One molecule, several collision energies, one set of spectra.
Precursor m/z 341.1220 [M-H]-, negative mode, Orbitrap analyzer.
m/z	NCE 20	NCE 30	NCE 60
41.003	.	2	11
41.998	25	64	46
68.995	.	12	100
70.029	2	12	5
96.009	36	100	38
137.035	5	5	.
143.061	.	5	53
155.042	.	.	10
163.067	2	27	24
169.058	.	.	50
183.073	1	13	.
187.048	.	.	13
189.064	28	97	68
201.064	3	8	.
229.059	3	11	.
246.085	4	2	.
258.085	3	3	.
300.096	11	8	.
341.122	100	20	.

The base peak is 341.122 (C15H16F3N4O2-) when the collision energy is low and 68.995 (CF3-) when it is high.
Question: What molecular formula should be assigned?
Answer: C15H17F3N4O2
Question: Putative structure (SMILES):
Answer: N(Cc1cc(C)no1)C(=O)Cn1nc(C(F)(F)F)c2c1CCCC2
